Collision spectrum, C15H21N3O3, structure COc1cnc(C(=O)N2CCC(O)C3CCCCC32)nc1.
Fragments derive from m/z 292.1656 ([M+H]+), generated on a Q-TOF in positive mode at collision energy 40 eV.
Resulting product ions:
strong (>30%): 109.040 [C5H5N2O+] 137.035 [C6H5N2O2+]
medium (5-30%): 93.070 [C7H9+] 154.062 [C6H8N3O2+] 79.055 [C6H7+] 98.097 [C6H12N+] 127.051 82.029 [C4H4NO+]
Collision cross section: 164.4
